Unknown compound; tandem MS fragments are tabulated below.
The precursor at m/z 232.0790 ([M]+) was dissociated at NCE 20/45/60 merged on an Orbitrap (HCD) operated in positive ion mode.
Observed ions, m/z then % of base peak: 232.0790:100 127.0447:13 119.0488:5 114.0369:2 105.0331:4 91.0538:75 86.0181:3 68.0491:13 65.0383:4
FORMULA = C13H14NOS+
SMILES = Cc1sc[n+](CC(=O)c2ccccc2)c1C
NAME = Alagebrium
